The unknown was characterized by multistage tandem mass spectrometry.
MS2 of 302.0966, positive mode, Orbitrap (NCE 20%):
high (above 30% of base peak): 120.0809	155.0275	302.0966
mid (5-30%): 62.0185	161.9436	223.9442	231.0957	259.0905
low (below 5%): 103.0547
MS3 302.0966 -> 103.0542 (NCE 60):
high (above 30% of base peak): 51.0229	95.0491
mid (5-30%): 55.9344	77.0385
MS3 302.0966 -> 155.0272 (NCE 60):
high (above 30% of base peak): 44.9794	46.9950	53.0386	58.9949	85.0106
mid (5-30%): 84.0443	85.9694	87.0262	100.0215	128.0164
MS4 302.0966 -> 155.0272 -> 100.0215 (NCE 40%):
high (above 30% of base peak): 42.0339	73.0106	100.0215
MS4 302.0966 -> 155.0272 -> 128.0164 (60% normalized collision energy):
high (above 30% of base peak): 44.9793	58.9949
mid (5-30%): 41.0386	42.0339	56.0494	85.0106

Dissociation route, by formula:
C15H16N3O2S+ -(C7H9N3O2S)-> C8H7+
C15H16N3O2S+ -(C9H9NO)-> C6H7N2OS+ -(C2HNO)-> C4H6NS+
C15H16N3O2S+ -(C9H9NO)-> C6H7N2OS+ -(CHN)-> C5H6NOS+
Selected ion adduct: [M+H]+. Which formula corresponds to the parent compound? C15H15N3O2S. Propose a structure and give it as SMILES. Cc1nc(N2C(=O)NC(C)(c3ccccc3)C2=O)sc1C.
